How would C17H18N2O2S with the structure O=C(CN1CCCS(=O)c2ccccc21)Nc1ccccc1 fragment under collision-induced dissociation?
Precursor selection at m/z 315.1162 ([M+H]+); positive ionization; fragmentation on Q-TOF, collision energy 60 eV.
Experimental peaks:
+++ [30-100%]: 125.0297 [C6H7NS+] 136.0221 [C7H6NS+]
++ [5-30%]: 80.0496 [C5H6N+] 93.0573 [C6H7N+] 109.0110 [C6H5S+] 124.0219 [C6H6NS+] 130.0658 [C9H8N+] 132.0809 [C9H10N+] 135.0143 [C7H5NS+] 150.0377 [C8H8NS+] 153.0247 [C7H7NOS+] 176.0530 [C10H10NS+]
